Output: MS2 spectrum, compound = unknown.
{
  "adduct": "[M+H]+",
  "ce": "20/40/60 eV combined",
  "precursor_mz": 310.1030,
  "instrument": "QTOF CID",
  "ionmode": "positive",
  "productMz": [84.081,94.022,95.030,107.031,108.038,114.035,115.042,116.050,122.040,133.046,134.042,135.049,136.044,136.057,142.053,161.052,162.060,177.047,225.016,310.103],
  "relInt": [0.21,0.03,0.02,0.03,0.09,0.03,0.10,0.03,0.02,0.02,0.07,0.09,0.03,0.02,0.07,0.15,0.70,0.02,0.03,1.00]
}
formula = C14H16FN3O2S
smiles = O=S(=O)(c1ccc(-n2cccn2)c(F)c1)N1CCCCC1
name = 1-[3-fluoro-4-(1H-pyrazol-1-yl)benzenesulfonyl]piperidine
